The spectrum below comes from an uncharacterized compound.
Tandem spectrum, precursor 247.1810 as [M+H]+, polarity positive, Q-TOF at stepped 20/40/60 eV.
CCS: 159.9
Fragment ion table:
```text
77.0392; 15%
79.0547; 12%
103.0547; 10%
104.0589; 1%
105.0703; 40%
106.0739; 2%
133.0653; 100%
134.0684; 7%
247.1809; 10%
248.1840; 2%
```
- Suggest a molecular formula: C15H22N2O
- Give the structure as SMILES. CNCC1CCN(C(=O)c2ccc(C)cc2C)C1
- Library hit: {[1-(2,4-dimethylbenzoyl)pyrrolidin-3-yl]methyl}(methyl)amine
